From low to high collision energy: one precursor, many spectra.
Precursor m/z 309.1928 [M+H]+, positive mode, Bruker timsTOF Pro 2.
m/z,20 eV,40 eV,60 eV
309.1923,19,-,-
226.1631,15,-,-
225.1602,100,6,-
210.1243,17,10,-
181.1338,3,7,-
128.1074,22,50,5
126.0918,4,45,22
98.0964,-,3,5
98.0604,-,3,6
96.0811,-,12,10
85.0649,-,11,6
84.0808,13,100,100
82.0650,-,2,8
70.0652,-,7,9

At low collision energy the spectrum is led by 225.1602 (C12H21N2O2+); at high energy, 84.0808 (C5H10N+) takes over.
Q: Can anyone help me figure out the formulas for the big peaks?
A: 225.1602 C12H21N2O2+; 210.1243 C10H16N3O2+; 128.1074 C7H14NO+; 126.0918 C7H12NO+; 96.0811 C6H10N+; 85.0649 C5H9O+; 84.0808 C5H10N+
Q: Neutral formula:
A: C15H24N4O3
Q: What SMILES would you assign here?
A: C(C(=O)N1CCCC1)N(Cc1noc(C)n1)CC1CCCO1
